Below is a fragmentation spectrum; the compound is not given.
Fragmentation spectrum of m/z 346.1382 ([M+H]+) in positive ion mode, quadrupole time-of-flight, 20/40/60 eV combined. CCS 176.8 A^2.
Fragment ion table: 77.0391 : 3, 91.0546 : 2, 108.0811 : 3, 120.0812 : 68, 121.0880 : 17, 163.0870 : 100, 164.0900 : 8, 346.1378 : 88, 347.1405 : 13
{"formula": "C15H18F3N3O3", "smiles": "Cc1cc(C)c(CNC(=O)N2CC(C(=O)O)C(C(F)(F)F)C2)cn1", "name": "(3S,4S)-1-{[(4,6-dimethylpyridin-3-yl)methyl]carbamoyl}-4-(trifluoromethyl)pyrrolidine-3-carboxylic acid"}
